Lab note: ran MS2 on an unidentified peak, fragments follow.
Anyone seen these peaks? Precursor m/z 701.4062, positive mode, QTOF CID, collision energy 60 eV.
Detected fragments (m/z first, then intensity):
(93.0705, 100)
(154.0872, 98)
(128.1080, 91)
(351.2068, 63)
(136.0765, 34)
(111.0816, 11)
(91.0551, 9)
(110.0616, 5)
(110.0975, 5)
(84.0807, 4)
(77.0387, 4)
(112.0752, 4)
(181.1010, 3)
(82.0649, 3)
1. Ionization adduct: [2M+H]+
2. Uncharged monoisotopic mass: 350.1994
3. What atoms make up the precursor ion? C44H53N4O4+
4. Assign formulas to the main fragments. 351.2068 C22H27N2O2+; 154.0872 C8H12NO2+; 136.0765 C8H10NO+; 128.1080 C7H14NO+; 111.0816 C7H11O+; 110.0616 C6H8NO+; 93.0705 C7H9+; 91.0551 C7H7+
5. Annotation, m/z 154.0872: C8H12NO2+
6. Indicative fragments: 91.0551 = benzyl/tropylium; 84.0807 = tetrahydropyridinium (piperidine type); 77.0387 = phenyl
7. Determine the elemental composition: C22H26N2O2
8. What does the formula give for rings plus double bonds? 11
9. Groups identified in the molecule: alcohol, urea, benzene ring, piperidine, pyrrolidine
10. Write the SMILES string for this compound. O=C(NCCc1cccc(-c2ccccc2)c1)N1C2CCC1CC(O)C2
